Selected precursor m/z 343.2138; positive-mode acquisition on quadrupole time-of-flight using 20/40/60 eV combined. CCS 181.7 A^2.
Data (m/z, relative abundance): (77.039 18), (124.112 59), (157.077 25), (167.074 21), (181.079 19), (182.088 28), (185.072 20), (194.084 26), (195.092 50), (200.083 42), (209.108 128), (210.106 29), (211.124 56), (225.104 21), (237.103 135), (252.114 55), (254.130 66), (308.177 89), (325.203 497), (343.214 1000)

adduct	[M+H]+
neutral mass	342.2056
precursor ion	C19H27N4O2+
fragments	325.203 C19H25N4O+; 308.177 C19H22N3O+; 254.130 C15H16N3O+; 252.114 C15H14N3O+; 237.103 C15H13N2O+; 211.124 C14H15N2+; 209.108 C14H13N2+; 124.112 C8H14N+
neutral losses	H2O (water) to 325.203
formula	C19H26N4O2
rdbe	9
groups	amide, alcohol, tertiary amine, benzene ring, piperidine, pyrazole
smiles	CC(C)(O)CN1CCCC(c2nn(-c3ccccc3)cc2C(N)=O)C1
name	3-[1-(2-hydroxy-2-methylpropyl)piperidin-3-yl]-1-phenyl-1H-pyrazole-4-carboxamide
